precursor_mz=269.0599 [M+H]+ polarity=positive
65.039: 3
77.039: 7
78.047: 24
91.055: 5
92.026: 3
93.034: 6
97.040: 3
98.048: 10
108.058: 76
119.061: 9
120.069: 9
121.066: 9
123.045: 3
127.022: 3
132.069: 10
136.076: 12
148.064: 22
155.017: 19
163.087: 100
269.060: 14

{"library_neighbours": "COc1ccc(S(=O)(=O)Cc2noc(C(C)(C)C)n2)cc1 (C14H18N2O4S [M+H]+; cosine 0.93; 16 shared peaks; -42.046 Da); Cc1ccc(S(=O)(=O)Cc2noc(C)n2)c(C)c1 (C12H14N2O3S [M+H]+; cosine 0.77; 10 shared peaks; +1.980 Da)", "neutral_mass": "268.0518", "candidate_formulas": "C10H10FN4O2P (+0.3 ppm), C11H12N2O4S (+3.2 ppm), C10H17ClO4S (-3.7 ppm), C14H8F4O (+5.6 ppm), C5H12ClF3N4O3 (-8.9 ppm); 39 CHNOPSFCl formulas within 10 ppm", "formula": "C11H12N2O4S", "fragments": "155.017 C7H7O2S+, 108.058 C7H8O+, 78.047 C6H6+", "groups": "sulfone; methoxy; benzene ring", "smiles": "COc1ccc(S(=O)(=O)Cc2noc(C)n2)cc1", "instrument": "Bruker timsTOF Pro 2", "collision_energy": "stepped 20/40/60 eV", "ccs": "157.8"}
